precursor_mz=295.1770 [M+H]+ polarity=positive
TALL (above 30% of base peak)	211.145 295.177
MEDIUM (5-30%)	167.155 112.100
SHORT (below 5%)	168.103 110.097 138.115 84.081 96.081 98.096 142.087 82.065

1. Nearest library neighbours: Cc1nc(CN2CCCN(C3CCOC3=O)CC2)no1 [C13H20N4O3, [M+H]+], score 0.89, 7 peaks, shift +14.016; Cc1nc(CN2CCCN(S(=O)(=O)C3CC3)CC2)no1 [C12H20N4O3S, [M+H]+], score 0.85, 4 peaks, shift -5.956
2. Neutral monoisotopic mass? 294.1692
3. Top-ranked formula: C14H22N4O3
4. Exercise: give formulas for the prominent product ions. 211.145 C11H19N2O2+, 168.103 C9H14NO2+, 167.155 C10H19N2+, 112.100 C6H12N2+, 110.097 C7H12N+
5. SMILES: C1C(C)OC(=O)C1N1CCCN(Cc2noc(C)n2)CC1
6. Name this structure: 5-methyl-3-{4-[(5-methyl-1,2,4-oxadiazol-3-yl)methyl]-1,4-diazepan-1-yl}oxolan-2-one
7. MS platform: Bruker timsTOF Pro 2
8. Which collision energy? 20 eV
9. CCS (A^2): 165.0
